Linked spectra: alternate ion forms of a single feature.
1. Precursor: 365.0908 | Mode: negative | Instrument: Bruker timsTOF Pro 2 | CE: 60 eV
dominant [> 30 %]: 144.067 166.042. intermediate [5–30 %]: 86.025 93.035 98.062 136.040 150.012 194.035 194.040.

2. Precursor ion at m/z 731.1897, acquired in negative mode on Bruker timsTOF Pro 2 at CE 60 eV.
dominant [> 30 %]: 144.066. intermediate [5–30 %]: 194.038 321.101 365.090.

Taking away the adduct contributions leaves 366.0981 from 365.0908 as [M-H]-; 366.0985 from 731.1897 as [2M-H]-.
What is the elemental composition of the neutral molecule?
C17H19ClN2O5
Which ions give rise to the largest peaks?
from the [M-H]- precursor, 194.040 C10H9ClNO-; 166.042 C9H9ClN-; 150.012 C8H5ClN-; 144.067 C6H10NO3-; 93.035 C6H5O-
Suggested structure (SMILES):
C1CN(C(=O)C2CCN(c3ccc(Cl)cc3)C2=O)CC(CC(=O)O)O1
